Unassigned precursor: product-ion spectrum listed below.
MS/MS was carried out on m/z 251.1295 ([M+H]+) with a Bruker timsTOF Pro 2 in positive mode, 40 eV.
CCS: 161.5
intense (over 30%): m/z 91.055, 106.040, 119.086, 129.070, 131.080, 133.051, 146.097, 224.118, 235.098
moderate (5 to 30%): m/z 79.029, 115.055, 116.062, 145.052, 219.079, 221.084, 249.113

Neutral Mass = 250.1218
Neutral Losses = CHN (hydrogen cyanide) to 224.118
Formula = C15H14N4
Rdbe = 11
Name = 3-(8-methyl-1,2,3,4-tetrahydroisoquinolin-2-yl)pyrazine-2-carbonitrile
Smiles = Cc1cccc2c1CN(c1nccnc1C#N)CC2
